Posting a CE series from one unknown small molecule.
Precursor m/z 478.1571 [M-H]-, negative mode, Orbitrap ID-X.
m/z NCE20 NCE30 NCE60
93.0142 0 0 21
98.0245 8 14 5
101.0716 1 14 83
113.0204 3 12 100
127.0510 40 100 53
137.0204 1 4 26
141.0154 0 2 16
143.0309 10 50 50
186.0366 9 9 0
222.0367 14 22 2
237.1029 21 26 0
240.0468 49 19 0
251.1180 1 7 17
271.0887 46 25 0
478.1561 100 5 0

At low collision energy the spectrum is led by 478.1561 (C26H22F2N3O4-); at high energy, 113.0204 (C6H3F2-) takes over.
Peak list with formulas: 251.1180 C16H15N2O-; 237.1029 C15H13N2O-; 222.0367 C11H6F2NO2-; 143.0309 C7H5F2O-; 141.0154 C7H3F2O-; 137.0204 C8H3F2-; 127.0510 C5H7N2O2-; 113.0204 C6H3F2-
Predicted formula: C26H23F2N3O4
What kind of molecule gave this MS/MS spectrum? Carboxylic acids and derivatives / Amino acids, peptides, and analogues
Write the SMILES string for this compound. CC(NC(=O)C(O)c1cc(F)cc(F)c1)C(=O)NC1C(=O)N(C)c2ccccc2-c2ccccc21
